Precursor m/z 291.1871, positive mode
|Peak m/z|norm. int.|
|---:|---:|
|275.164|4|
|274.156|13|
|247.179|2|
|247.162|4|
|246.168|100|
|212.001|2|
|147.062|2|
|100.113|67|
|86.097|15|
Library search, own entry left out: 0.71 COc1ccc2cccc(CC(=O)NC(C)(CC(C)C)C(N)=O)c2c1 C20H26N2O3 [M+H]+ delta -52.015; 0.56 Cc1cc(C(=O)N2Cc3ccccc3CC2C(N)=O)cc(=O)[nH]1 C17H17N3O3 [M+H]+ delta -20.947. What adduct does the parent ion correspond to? [M+H]+. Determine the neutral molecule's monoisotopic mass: 290.1806. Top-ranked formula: C14H24F2N2O2. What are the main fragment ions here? 246.168 C13H22F2NO+, 100.113 C6H14N+, 86.097 C5H12N+. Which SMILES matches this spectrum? CC(C)C(CC)(NC(=O)C1CCC(F)(F)CC1)C(N)=O. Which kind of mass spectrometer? Bruker timsTOF Pro 2. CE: 20 eV. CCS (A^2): 166.1.
